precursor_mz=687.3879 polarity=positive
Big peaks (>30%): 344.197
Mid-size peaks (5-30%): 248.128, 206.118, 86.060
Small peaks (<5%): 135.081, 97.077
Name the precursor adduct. [2M+H]+
What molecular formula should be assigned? C19H25N3O3
Fragment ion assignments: 344.197 C19H26N3O3+; 248.128 C14H18NO3+; 206.118 C12H16NO2+; 86.060 C4H8NO+
Enter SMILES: COc1ccc(CC(=O)N2CCOCC2c2c(C)n[nH]c2C)c(C)c1
Which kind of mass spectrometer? Bruker timsTOF Pro 2
Collision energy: 40 eV
CCS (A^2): 252.2
